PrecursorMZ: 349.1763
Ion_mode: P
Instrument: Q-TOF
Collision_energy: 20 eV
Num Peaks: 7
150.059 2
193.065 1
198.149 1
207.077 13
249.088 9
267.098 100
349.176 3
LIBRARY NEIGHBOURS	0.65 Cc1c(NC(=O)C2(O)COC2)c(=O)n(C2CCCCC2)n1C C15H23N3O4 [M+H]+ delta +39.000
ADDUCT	[M+H]+
FORMULA	C18H24N2O5
SMILES	O=C(O)CC1COCCN1C(=O)c1ccnc(OC2CCCCC2)c1
